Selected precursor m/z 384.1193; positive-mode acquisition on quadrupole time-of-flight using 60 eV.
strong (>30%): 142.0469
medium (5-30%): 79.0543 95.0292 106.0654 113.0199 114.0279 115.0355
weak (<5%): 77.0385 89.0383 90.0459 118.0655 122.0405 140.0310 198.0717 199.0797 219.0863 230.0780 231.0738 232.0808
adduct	[M+H]+
neutral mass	383.1115
precursor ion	C17H20F2N3O3S+
fragments	142.0469 C7H6F2N+; 122.0405 C7H5FN+; 115.0355 C6H5F2+; 113.0199 C6H3F2+; 106.0654 C7H8N+; 95.0292 C6H4F+; 77.0385 C6H5+
diagnostic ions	77.0385 = phenyl
formula	C17H19F2N3O3S
rdbe	9
groups	amide; aniline nitrogen; sulfonamide; benzene ring; aryl fluoride
smiles	Cc1ccc(NC(=O)CNc2cc(F)cc(F)c2)cc1S(=O)(=O)N(C)C
